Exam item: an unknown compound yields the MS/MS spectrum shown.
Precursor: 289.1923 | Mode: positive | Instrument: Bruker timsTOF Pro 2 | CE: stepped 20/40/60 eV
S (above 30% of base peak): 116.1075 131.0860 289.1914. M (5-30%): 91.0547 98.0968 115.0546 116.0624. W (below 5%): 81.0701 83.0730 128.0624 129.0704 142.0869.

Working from [M+H]+: M = 289.1923 - 1.0073 = 288.1850 Da.
Note: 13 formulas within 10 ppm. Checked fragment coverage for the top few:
C14H25FN2O3 +0.4 ppm, 63%
C17H24N2O2 +4.3 ppm, 100%
C10H21FN8O +9.7 ppm, 73%
In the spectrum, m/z 142.0869 is attributed to C7H12NO2+ from C17H24N2O2, which C10H21FN8O cannot reproduce.
Note: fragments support C17H24N2O2 best. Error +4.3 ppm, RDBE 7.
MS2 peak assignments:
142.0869 C7H12NO2+, loss of C10H13N
131.0860 C10H11+, loss of C7H14N2O2
116.1075 C6H14NO+, loss of C11H11NO
116.0624 C9H8+, loss of C8H17N2O2
115.0546 C9H7+, loss of C8H18N2O2
98.0968 C6H12N+, loss of C11H13NO2
91.0547 C7H7+, loss of C10H18N2O2; benzyl/tropylium
Q: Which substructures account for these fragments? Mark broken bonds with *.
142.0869 *C(=O)N1CCC(C)C1CO
131.0860 *Cc1ccc2c(c1)CCC2
116.1075 *N1CCC(C)C1CO
116.0624 *c1ccc2c(c1)CCC2
Best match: CC1CCN(C(=O)NCc2ccc3c(c2)CCC3)C1CO [C17H24N2O2]
